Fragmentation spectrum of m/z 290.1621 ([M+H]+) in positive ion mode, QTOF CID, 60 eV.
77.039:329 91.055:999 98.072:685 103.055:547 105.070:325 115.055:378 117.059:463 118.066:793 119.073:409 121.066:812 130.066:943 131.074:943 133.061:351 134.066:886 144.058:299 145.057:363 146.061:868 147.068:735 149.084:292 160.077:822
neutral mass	289.1539
candidate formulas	C12H24N3O3P (-2.4 ppm), C14H19N5O2 (+3.3 ppm), C11H23ClF3N3 (+5.4 ppm); 13 CHNOPSFCl formulas within 10 ppm
formula	C14H19N5O2
diagnostic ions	91.055 = benzyl/tropylium
rdbe	8
groups	methoxy; tertiary amine; benzene ring; morpholine
smiles	O(C)c1cccc(C2CN(Cc3nnn(C)n3)CCO2)c1
